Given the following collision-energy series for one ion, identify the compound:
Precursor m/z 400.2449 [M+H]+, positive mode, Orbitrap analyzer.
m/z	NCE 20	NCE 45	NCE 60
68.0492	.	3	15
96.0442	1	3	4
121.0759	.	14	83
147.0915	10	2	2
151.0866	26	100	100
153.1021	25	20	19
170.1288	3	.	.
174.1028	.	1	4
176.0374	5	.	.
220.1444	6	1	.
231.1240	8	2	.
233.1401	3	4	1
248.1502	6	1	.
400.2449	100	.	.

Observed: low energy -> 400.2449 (C20H30N7O2+) base peak; high energy -> 151.0866 (C8H11N2O+) base peak.
What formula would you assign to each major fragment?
153.1021 C8H13N2O+; 151.0866 C8H11N2O+; 121.0759 C7H9N2+; 68.0492 C4H6N+
State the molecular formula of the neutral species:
C20H29N7O2
Structure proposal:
CNC(=O)c1nc(C)c(C)c(N2CCC(NCc3nn(C)c4c3COCC4)C2)n1
